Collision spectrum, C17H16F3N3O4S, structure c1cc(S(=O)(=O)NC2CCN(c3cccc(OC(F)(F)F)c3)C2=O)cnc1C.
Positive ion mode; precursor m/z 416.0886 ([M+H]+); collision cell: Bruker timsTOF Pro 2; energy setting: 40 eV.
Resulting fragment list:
92.0499 (Intensität 999) (C6H6N+), 112.0219 (Intensität 110) (C5H6NS+)
140.0168 (Intensität 981) (C6H6NOS+), 156.0118 (Intensität 64) (C6H6NO2S+)
190.0477 (Intensität 826) (C8H7F3NO+), 199.0538 (Intensität 466) (C8H11N2O2S+)
215.0554 (Intensität 75), 259.0691 (Intensität 112) (C11H10F3N2O2+)
416.0895 (Intensität 104) (C17H17F3N3O4S+)
Ion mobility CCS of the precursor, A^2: 185.9
